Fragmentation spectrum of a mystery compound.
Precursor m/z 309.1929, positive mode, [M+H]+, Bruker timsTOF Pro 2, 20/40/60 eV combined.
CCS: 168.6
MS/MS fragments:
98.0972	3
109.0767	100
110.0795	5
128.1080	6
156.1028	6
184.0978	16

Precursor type [M+H]+; M(neutral) = 309.1929 - 1.0073 = 308.1856 Da.
Only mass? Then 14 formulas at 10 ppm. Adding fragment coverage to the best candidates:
C12H25FN4O4 -1.2 ppm, 96%
C15H24N4O3 +2.5 ppm, 96%
C13H26F2N4S +3.2 ppm, 91%
C13H21FN8 -5.5 ppm, 87%
C9H25N8O2P +5.9 ppm, 96%
Tied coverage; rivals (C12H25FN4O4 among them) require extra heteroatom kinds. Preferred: C15H24N4O3, +2.5 ppm, RDBE 6.
Assign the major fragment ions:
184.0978 C9H14NO3+, loss of C6H11N3
156.1028 C8H14NO2+, loss of C7H11N3O
128.1080 C7H14NO+, loss of C8H11N3O2
109.0767 C6H9N2+, loss of C9H16N2O3
Fragment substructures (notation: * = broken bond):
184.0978 *C(=O)CN1CCCCC(OC)C1=O
156.1028 *CN1CCCCC(OC)C1=O
109.0767 *Cc1cn(C)nc1C
Compound: COC1CCCCN(CC(=O)NCc2cn(C)nc2C)C1=O; Formula: C15H24N4O3
